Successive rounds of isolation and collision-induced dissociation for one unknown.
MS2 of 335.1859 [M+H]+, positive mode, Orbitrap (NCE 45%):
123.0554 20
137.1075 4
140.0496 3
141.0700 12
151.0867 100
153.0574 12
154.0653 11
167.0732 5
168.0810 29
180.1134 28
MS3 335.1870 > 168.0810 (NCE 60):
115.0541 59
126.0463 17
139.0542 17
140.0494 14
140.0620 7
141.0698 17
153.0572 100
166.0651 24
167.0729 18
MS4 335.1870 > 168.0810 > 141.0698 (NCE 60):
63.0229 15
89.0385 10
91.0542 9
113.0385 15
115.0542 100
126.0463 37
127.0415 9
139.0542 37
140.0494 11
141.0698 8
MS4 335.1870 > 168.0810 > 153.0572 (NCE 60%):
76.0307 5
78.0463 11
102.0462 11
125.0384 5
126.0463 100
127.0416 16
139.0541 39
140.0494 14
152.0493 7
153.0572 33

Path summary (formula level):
C20H23N4O+ -(C8H13N3O)-> C12H10N+ -(CHN)-> C11H9+
C20H23N4O+ -(C8H13N3O)-> C12H10N+ -(CH3)-> C11H7N+
FORMULA	C20H22N4O
SMILES	CCn1nc(C)c(C(=O)N2CC=C(c3ccc(C#N)cc3)CC2)c1C
NAME	4-[1-(1-ethyl-3,5-dimethyl-1H-pyrazole-4-carbonyl)-1,2,3,6-tetrahydropyridin-4-yl]benzonitrile
